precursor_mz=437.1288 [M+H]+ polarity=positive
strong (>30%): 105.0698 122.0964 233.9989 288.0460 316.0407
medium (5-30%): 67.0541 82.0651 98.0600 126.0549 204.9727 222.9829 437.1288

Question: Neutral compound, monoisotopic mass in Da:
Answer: 436.1224
Question: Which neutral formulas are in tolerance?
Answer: C21H25ClN2O4S (-1.9 ppm), C12H18F2N10O4S (+3.2 ppm), C15H29FO9S2 (-5.0 ppm); 131 CHNOPSFCl formulas within 5 ppm
Question: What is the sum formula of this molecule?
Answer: C21H25ClN2O4S
Question: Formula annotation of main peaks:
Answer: 316.0407 C13H15ClNO4S+; 288.0460 C12H15ClNO3S+; 233.9989 C8H9ClNO3S+
Question: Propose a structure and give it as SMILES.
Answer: COc1ccc(Cl)cc1S(=O)(=O)N1CCC(C(=O)NCCc2ccccc2)CC1
Question: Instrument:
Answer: Orbitrap ID-X
Question: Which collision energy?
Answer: NCE 30
